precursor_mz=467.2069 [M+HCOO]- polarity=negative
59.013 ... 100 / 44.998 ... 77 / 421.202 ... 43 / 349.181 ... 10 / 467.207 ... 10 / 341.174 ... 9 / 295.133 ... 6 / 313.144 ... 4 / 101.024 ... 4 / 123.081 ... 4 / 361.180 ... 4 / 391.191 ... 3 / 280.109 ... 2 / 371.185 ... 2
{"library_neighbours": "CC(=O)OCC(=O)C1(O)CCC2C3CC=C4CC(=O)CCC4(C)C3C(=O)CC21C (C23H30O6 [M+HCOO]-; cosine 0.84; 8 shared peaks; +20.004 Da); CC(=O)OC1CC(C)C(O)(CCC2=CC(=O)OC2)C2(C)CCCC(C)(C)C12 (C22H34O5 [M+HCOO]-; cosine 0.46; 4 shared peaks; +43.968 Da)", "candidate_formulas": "C14H30F4N6O2S (0.0 ppm), C20H31N4O4P (+1.0 ppm), C20H36Cl2N2O3 (-3.8 ppm), C23H31FO6 (-4.2 ppm); 61 CHNOPSFCl formulas within 5 ppm", "formula": "C23H31FO6", "neutral_losses": "CH2O2 (formic acid from the adduct) to 421.202", "class": "Lipids and lipid-like molecules > Steroids and steroid derivatives > Pregnane steroids", "smiles": "CC(=O)OCC(=O)C1(O)CCC2C3CCC4=CC(=O)CCC4(C)C3(F)C(O)CC21C", "name": "Fludrocortisone acetate", "instrument": "Orbitrap ID-X", "collision_energy": "NCE 15/20/60 merged"}
